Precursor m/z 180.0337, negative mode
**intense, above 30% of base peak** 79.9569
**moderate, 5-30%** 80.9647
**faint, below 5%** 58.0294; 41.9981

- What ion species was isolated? [M-H]-
- Formula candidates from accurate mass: C5H11NO4S (+0.5 ppm), C8H8ClN3 (+1.7 ppm), C4H9FN3O2P (-3.7 ppm), C5H9ClFN3O (-4.6 ppm)
- Provide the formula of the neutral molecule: C5H11NO4S
- Structural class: Organosulfonic acids and derivatives
- Enter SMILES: C(CCNC(C)=O)S(=O)(=O)O
- Substance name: Acamprosate
- Instrument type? Orbitrap ID-X
- CE: 60% (normalized)
